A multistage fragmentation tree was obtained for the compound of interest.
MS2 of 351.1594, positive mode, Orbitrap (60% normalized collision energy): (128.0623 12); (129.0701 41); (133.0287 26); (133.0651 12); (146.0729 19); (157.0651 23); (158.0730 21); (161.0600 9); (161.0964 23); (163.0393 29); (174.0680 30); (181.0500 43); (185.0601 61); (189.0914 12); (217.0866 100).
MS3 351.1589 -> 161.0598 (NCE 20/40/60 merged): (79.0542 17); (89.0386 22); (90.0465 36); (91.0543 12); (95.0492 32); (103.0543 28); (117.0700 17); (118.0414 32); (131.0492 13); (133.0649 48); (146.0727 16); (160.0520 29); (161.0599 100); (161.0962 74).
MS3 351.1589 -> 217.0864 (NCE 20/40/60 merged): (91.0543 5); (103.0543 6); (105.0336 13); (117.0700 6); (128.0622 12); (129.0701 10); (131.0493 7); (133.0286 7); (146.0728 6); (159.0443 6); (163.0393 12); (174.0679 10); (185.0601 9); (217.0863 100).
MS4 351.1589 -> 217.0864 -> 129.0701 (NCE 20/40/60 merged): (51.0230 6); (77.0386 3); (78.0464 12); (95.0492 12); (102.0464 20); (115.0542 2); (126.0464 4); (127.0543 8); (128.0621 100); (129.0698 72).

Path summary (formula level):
C22H23O4+ -(C12H14O2)-> C10H9O2+
C22H23O4+ -(C9H10O)-> C13H13O3+ -(C3H4O3)-> C10H9+
Precursor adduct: [M+H]+
What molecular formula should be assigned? C22H22O4
Class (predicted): Organoheterocyclic compounds > Benzopyrans > 1-benzopyrans
Connectivity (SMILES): COc1ccc(C=CC(=O)c2ccc(OC)c3c2OC(C)(C)C=C3)cc1
So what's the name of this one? Millepachine
